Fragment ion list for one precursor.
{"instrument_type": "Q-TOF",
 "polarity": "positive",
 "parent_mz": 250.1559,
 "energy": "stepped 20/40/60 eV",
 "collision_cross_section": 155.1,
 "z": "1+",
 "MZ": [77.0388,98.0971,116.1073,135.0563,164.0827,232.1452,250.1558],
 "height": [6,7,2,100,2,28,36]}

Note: [M+H]+ assumed; M = 250.1559 - 1.0073 = 249.1486 Da.
Q: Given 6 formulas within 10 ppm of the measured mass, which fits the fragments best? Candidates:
C11H24NO3P -3.0 ppm, 96%
C13H19N3O2 +3.6 ppm, 100%
C12H24ClNO2 -3.7 ppm, 96%
The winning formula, C13H19N3O2, shows a +3.6 ppm deviation and RDBE 6.
Top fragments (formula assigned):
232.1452 C13H18N3O+, loss of water (H2O)
135.0563 C7H7N2O+, loss of C6H13NO
98.0971 C6H12N+, loss of C7H8N2O2
77.0388 C6H5+, loss of C7H15N3O2
Fragment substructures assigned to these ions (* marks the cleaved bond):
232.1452 *C1CCCN(C(=O)c2n[nH]c3c2CCC3)CC1
135.0563 *C(=O)c1n[nH]c2c1CCC2
98.0971 *C1CCCN(*)CC1
Our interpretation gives 1-{1H,4H,5H,6H-cyclopenta[c]pyrazole-3-carbonyl}azepan-4-ol (C13H19N3O2): O=C(c1n[nH]c2c1CCC2)N1CCCC(O)CC1
